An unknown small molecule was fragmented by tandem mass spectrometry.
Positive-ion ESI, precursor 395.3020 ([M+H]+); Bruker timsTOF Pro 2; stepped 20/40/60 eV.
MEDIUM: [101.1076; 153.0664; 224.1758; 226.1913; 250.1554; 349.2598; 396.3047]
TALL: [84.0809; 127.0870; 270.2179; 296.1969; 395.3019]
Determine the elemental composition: C21H38N4O3. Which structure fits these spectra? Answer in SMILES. CCOC1CCCCC1NC(=O)N1CCC(NC(=O)NC2CCCCC2)CC1.
